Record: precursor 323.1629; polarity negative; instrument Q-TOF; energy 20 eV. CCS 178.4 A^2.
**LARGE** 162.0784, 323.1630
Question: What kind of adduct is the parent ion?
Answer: [M-H]-
Question: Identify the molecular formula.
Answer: C17H20N6O
Question: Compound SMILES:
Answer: N(CCNc1c(C)c(C)nc2ncnn12)C(=O)c1cccc(C)c1
